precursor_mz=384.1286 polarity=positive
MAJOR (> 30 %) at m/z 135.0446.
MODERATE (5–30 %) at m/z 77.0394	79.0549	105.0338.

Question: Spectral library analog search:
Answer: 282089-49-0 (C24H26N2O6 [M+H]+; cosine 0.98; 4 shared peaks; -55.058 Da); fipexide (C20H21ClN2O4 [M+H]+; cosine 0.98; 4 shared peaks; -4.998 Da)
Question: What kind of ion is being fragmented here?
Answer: [M+H]+
Question: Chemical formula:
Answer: C16H16F3N5O3
Question: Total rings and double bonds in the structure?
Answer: 10
Question: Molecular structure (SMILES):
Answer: O=C(CN1CCn2c(nnc2C(F)(F)F)C1)NCc1ccc2c(c1)OCO2
Question: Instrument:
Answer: Bruker timsTOF Pro 2
Question: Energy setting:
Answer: 60 eV
Question: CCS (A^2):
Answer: 175.2
